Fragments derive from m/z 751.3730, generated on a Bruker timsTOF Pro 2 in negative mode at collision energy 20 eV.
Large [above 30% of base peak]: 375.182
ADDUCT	[2M-H]-
NEUTRAL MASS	376.1899
FORMULA	C22H24N4O2
FRAGMENTS	375.182 C22H23N4O2-
